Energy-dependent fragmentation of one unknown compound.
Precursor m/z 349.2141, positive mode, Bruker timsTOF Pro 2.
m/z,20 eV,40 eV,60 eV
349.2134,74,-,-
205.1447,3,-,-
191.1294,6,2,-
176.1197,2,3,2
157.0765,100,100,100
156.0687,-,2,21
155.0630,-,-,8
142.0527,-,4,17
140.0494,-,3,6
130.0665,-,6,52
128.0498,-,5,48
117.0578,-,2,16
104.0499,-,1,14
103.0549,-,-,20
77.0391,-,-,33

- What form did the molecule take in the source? [M+H]+
- Dominant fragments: 157.0765 C10H9N2+; 156.0687 C10H8N2+; 142.0527 C9H6N2+; 128.0498 C9H6N+; 77.0391 C6H5+
- Molecular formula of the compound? C20H24N6
- Report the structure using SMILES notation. Cc1ccc(N2CCCC(NCc3cnn(-c4ccccc4)c3)C2)nn1
